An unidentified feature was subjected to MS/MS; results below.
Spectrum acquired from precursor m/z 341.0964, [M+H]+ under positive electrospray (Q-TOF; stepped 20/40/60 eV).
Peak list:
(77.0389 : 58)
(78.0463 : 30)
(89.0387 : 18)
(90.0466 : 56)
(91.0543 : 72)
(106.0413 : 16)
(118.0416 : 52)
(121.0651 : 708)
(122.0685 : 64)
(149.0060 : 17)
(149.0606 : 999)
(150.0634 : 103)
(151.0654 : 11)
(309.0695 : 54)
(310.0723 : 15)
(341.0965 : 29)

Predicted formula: C18H16N2O3S
Structure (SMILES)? COC(=O)c1ccc(CSc2nnc(Cc3ccccc3)o2)cc1
